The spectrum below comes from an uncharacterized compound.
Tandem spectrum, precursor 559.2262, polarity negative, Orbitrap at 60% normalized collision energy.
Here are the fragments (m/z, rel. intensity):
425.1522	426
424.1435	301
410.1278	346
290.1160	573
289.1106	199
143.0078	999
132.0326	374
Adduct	[M+Cl]-
Formula	C27H36N6O3S
Smiles	Cc1cnc(Nc2ccc(OCCN3CCCC3)cc2)nc1Nc1cccc(S(=O)(=O)NC(C)(C)C)c1
Name	Fedratinib
